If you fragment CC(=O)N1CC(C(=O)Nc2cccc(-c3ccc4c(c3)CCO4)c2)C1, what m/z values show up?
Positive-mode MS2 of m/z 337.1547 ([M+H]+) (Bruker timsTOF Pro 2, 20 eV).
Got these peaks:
(212.108,3) (224.108,15) (236.109,3) (264.103,3) (266.118,100) (278.118,68) (295.145,31) (337.156,18)
Collision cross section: 196.3
